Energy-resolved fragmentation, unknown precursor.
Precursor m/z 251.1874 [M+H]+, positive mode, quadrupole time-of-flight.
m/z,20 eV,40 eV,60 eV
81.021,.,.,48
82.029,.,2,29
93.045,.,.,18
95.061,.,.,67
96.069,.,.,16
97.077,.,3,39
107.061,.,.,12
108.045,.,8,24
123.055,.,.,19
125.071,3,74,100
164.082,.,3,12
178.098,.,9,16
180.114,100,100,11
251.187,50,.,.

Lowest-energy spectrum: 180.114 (C9H14N3O+) on top. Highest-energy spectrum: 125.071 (C6H9N2O+) on top.
Fragment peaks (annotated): 180.114 C9H14N3O+; 178.098 C9H12N3O+; 164.082 C8H10N3O+; 125.071 C6H9N2O+; 123.055 C6H7N2O+; 108.045 C6H6NO+; 107.061 C6H7N2+; 97.077 C5H9N2+. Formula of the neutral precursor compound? C13H22N4O. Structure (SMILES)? c1(C)c(OC)nc(C)nc1N1CCN(CC)CC1.
